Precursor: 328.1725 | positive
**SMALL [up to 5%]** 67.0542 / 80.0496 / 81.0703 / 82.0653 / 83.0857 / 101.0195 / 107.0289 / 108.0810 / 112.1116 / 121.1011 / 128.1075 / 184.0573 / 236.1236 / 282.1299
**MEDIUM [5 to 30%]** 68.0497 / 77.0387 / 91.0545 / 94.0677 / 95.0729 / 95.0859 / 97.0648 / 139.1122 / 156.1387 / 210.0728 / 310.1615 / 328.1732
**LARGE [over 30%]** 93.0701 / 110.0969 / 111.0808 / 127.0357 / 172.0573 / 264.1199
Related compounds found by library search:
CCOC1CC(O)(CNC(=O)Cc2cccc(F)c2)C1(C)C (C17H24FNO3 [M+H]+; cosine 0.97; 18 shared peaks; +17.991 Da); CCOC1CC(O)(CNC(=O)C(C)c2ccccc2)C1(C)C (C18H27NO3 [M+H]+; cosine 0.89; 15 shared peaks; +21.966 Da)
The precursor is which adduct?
[M+H]+
Candidate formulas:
C10H23F2N7OS (-0.2 ppm), C17H23F2NO3 (+1.9 ppm), C9H22FN7O5 (-4.3 ppm), C15H20F3N5 (-5.7 ppm), C10H20F3N7O2 (+6.6 ppm); 30 CHNOPSFCl formulas within 10 ppm
Write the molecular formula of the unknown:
C17H23F2NO3
Fragment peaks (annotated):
264.1199 C15H16F2NO+; 172.0573 C8H8F2NO+; 139.1122 C9H15O+; 127.0357 C7H5F2+; 111.0808 C7H11O+; 110.0969 C7H12N+; 93.0701 C7H9+; 77.0387 C6H5+
Deduced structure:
CCOC1CC(O)(CNC(=O)Cc2c(F)cccc2F)C1(C)C
Instrument:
Bruker timsTOF Pro 2
Which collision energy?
20/40/60 eV combined
CCS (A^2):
172.9
